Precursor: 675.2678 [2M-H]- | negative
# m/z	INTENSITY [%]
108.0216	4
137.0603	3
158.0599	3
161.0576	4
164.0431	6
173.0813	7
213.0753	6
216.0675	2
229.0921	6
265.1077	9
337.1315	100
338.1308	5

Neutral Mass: 338.1379
Formula: C18H18N4O3
Precursor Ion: C36H35N8O6-
Fragments: 337.1315 C18H17N4O3-, 137.0603 C8H9O2-
Rdbe: 12
Smiles: COc1ccc(OC(C)C(=O)Nc2cccc(-c3nnc[nH]3)c2)cc1
Name: 2-(4-methoxyphenoxy)-N-[3-(4H-1,2,4-triazol-3-yl)phenyl]propanamide
Instrument: Bruker timsTOF Pro 2
Collision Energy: 40 eV
Ccs: 242.5
